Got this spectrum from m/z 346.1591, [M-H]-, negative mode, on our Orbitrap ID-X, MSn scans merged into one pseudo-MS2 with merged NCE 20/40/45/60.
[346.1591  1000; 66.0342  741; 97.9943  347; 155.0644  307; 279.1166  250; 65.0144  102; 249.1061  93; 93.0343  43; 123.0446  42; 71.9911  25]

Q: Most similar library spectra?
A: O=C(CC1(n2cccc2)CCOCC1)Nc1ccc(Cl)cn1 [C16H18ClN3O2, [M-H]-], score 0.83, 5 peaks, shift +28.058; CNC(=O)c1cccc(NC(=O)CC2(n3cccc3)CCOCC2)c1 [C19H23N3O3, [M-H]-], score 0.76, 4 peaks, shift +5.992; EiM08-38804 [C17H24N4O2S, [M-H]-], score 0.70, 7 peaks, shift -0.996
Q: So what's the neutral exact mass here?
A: 347.1667
Q: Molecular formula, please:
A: C18H25N3O2S
Q: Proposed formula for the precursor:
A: C18H24N3O2S-
Q: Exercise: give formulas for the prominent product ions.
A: 279.1166 C14H19N2O2S-, 249.1061 C13H17N2OS-, 155.0644 C7H11N2S-, 123.0446 C7H7O2-, 97.9943 C3H2N2S-, 66.0342 C4H4N-
Q: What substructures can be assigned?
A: amide; thiazole
Q: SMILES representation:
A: CC(C)(C)c1csc(NC(=O)CC2(n3cccc3)CCOCC2)n1
